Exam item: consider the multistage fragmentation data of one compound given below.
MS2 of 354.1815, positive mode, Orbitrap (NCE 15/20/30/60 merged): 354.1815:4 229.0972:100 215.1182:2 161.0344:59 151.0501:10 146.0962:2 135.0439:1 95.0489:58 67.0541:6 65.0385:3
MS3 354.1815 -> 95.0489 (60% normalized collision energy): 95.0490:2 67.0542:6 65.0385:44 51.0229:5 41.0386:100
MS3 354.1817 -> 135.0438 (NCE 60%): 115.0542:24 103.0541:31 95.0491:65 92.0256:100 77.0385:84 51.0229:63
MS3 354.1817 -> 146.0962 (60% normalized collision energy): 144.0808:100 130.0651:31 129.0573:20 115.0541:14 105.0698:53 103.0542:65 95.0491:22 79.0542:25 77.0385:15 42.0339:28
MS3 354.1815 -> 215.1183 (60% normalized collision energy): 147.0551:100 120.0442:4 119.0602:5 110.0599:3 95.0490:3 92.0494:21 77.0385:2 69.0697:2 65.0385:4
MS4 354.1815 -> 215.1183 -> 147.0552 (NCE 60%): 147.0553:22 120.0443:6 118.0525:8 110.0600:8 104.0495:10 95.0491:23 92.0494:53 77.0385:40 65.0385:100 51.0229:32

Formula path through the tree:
C20H24N3O3+ -(C14H17N3O2)-> C6H7O+
C20H24N3O3+ -(C12H17N3O)-> C8H7O2+
{"adduct": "[M+H]+", "formula": "C20H23N3O3", "smiles": "Cc1ccoc1CN(C)C(=O)c1ccc2c(c1)[nH]c(=O)n2C1CCCC1"}
